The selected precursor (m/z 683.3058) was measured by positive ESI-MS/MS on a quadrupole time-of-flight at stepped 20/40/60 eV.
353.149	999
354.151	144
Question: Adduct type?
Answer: [2M+Na]+
Question: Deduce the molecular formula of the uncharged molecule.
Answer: C18H22N2O4
